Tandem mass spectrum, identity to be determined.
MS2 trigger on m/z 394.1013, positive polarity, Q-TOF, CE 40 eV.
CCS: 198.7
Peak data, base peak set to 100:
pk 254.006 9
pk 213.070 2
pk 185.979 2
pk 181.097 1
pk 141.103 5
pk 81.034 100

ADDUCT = [M+H]+
FORMULA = C16H19N5O3S2
SMILES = CC(C)(C)c1cc(NC(=O)CSc2nnc(NCc3ccco3)s2)on1
